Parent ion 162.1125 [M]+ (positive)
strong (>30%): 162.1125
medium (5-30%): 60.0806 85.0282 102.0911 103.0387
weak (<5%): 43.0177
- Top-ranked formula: C7H16NO3+
- Write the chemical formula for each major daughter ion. 103.0387 C4H7O3+; 102.0911 C5H12NO+; 85.0282 C4H5O2+; 60.0806 C3H10N+
- Can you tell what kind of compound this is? Organic nitrogen compounds > Organonitrogen compounds > Quaternary ammonium salts
- Assign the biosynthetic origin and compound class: Fatty acids / Fatty esters / Fatty acyl carnitines
- Resolved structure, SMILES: C[N+](C)(C)CC(O)CC(=O)O
- Which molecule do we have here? L-carnitine
- Instrument: Orbitrap ID-X
- Collision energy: NCE 20
